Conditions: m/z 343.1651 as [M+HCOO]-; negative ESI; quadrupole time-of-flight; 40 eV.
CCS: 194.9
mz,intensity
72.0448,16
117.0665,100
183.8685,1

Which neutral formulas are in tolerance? C11H27FN4S2 (+2.6 ppm), C11H27N2O5P (+3.8 ppm), C18H22N2O2 (-4.1 ppm), C12H28Cl2N4 (-7.4 ppm); 22 CHNOPSFCl formulas within 10 ppm. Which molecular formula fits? C18H22N2O2. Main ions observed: 117.0665 C4H9N2O2-, 72.0448 C3H6NO-. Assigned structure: CC(O)CNC(=O)NC(Cc1ccccc1)c1ccccc1.
